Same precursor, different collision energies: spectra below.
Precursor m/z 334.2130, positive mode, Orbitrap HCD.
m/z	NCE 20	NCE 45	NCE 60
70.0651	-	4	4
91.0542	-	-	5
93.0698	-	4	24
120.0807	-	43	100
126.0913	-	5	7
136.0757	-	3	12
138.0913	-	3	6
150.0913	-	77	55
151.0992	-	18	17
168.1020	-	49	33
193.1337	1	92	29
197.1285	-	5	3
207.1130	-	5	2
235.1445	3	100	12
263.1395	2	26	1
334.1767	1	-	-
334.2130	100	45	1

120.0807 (C8H10N+) becomes the base peak at high energy, while 334.2130 (C18H28N3O3+) holds that role at low energy.
Precursor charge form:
[M+H]+
Elemental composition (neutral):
C18H27N3O3
Resolved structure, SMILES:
N1(Cc2ncc(C)c(OC)c2C)CCOC(C(=O)N2CCCC2)C1
